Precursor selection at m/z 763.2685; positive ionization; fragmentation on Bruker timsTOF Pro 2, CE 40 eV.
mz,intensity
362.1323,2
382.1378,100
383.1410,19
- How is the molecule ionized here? [2M+H]+
- Which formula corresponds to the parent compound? C18H18F3N3O3
- Annotated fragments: 382.1378 C18H19F3N3O3+
